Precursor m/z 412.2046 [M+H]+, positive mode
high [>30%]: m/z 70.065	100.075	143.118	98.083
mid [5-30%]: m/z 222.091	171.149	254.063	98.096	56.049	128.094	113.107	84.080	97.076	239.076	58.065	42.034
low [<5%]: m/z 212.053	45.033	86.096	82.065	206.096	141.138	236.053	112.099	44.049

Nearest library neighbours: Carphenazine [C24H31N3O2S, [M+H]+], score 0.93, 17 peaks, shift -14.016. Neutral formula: C23H29N3O2S. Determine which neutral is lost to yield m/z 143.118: C16H15NOS. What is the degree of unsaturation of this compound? 11. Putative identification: Acetophenazine. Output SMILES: CC(=O)c1ccc2c(c1)N(CCCN1CCN(CCO)CC1)c1ccccc1S2. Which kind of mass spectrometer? Orbitrap ID-X. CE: NCE 60%.
